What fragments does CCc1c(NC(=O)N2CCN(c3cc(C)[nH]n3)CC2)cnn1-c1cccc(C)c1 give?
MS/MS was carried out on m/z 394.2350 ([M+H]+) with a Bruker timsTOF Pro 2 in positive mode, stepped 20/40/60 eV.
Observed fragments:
mass  relative abundance
124.0875  0.291
151.0987  0.032
165.1141  0.036
167.1296  1.000
185.1051  0.050
193.1093  0.168
202.1343  0.051
213.0904  0.066
228.1140  0.362
394.2365  0.050
